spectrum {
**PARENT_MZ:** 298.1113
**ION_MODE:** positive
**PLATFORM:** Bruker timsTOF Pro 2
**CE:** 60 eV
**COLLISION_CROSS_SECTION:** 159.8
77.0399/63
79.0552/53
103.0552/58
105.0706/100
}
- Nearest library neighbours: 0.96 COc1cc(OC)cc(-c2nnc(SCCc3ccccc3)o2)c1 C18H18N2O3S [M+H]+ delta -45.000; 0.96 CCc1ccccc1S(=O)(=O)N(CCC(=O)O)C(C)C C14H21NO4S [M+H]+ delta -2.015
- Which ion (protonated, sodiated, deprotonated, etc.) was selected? [M+H]+
- Which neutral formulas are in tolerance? C14H19NO4S (+1.8 ppm), C7H16F5N5S (-2.1 ppm), C14H16FNO5 (+9.3 ppm); 31 CHNOPSFCl formulas within 10 ppm
- Write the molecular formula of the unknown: C14H19NO4S
- Give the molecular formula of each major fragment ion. 105.0706 C8H9+; 103.0552 C8H7+; 79.0552 C6H7+; 77.0399 C6H5+
- Which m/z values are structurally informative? 77.0399 = phenyl
- Any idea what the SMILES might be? O=C(O)C1CCN(S(=O)(=O)CCc2ccccc2)CC1
- Known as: 1-(2-phenylethanesulfonyl)piperidine-4-carboxylic acid
